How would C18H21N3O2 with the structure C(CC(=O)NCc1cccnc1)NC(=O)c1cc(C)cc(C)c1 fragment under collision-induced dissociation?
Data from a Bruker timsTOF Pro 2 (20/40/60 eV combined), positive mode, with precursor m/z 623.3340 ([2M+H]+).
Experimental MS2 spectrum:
≤ 5 % | 163.0886
5–30 % | 109.0771 204.1032
> 30 % | 133.0655 312.1716
